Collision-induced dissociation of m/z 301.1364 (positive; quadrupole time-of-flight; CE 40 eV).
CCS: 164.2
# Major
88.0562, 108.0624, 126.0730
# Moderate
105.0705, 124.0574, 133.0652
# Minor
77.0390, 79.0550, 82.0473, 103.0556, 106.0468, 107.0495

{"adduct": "[M+H]+", "formula": "C14H18F2N2O3", "fragments": "133.0652 C9H9O+; 126.0730 C4H10F2NO+; 124.0574 C4H8F2NO+; 108.0624 C4H8F2N+; 88.0562 C4H7FN+", "smiles": "O=C(NC1COc2ccccc2C1)N(CCO)CC(F)F", "name": "3-(2,2-difluoroethyl)-1-(3,4-dihydro-2H-1-benzopyran-3-yl)-3-(2-hydroxyethyl)urea"}
